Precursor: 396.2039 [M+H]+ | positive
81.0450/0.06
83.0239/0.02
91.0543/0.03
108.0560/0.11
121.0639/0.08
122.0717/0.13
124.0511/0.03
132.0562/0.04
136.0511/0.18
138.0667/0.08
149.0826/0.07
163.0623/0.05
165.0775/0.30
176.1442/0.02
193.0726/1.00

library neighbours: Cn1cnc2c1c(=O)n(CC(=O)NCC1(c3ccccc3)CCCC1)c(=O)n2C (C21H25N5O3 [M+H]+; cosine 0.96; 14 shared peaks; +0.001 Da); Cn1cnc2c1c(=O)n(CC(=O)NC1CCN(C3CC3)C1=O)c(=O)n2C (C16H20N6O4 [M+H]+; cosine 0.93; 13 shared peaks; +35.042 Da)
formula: C21H25N5O3
fragments: 193.0726 C8H9N4O2+, 165.0775 C7H9N4O+, 163.0623 C7H7N4O+, 149.0826 C7H9N4+, 121.0639 C8H9O+
groups: amide, benzene ring, piperidine, imidazole, pyrimidine
name: 1-[2-(2-benzylpiperidin-1-yl)-2-oxoethyl]-3,7-dimethyl-2,3,6,7-tetrahydro-1H-purine-2,6-dione
smiles: Cn1cnc2c1c(=O)n(CC(=O)N1CCCCC1Cc1ccccc1)c(=O)n2C
instrument: Bruker timsTOF Pro 2
collision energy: 60 eV
ccs: 191.0
